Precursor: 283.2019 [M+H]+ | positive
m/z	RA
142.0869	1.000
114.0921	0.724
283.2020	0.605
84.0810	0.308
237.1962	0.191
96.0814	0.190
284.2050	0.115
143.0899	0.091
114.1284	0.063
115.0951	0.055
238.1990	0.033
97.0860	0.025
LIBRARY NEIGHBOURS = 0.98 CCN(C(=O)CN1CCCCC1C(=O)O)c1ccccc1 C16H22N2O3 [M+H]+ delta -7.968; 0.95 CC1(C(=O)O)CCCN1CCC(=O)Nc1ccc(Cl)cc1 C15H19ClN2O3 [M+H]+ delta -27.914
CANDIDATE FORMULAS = C15H26N2O3 (+1.0 ppm), C8H26N8OS (-1.4 ppm), C9H27N6O2P (+4.7 ppm); 11 CHNOPSFCl formulas within 10 ppm
FORMULA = C15H26N2O3
NEUTRAL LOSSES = CH2O2 (formic acid (or H2O + CO)) to 237.1962
SMILES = CN(C(=O)CN1CCCCC1C(=O)O)C1CCCCC1
NAME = 1-{[cyclohexyl(methyl)carbamoyl]methyl}piperidine-2-carboxylic acid
INSTRUMENT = Bruker timsTOF Pro 2
COLLISION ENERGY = stepped 20/40/60 eV
CCS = 170.9
